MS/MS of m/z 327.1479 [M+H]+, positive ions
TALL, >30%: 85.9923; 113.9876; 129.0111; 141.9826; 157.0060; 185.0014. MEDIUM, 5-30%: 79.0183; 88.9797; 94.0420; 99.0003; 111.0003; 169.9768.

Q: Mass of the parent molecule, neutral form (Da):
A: 326.1397
Q: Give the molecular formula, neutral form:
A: C16H23ClN2O3
Q: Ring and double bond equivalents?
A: 6
Q: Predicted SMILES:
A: COc1cc(C(=O)N2CCCNCC2)cc(Cl)c1OC(C)C
Q: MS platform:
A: Bruker timsTOF Pro 2
Q: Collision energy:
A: 60 eV
Q: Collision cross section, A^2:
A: 184.9
